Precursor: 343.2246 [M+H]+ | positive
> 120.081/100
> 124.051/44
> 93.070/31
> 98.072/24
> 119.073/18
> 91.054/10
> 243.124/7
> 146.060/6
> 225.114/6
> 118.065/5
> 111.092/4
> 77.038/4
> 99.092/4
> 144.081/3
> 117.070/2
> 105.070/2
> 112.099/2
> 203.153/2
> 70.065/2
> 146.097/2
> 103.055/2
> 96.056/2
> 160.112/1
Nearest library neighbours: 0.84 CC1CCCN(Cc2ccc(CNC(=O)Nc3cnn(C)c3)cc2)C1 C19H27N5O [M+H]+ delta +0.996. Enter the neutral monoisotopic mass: 342.2168. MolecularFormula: C18H26N6O. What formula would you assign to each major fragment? 124.051 C5H6N3O+; 120.081 C8H10N+; 119.073 C8H9N+; 98.072 C4H8N3+; 93.070 C7H9+. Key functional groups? tertiary amine; urea; benzene ring; piperazine; pyrazole. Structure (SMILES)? CN1CCN(Cc2ccc(CNC(=O)Nc3ccn(C)n3)cc2)CC1. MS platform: Bruker timsTOF Pro 2. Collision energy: 40 eV. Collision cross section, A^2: 187.1.
